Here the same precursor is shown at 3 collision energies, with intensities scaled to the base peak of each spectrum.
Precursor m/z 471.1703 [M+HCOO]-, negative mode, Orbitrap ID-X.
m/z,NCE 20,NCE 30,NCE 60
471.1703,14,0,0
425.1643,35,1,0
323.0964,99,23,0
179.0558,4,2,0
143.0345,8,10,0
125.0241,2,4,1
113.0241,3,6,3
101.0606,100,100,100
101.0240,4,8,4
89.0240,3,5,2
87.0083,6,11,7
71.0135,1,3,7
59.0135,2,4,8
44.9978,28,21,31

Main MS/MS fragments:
425.1643 C17H29O12-; 323.0964 C12H19O10-; 101.0606 C5H9O2-; 87.0083 C3H3O3-; 44.9978 CHO2-
What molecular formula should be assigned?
C17H30O12
Predicted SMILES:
CCC(C)C(=O)OC1C(OC2OC(CO)C(O)C(O)C2O)OC(CO)C(O)C1O
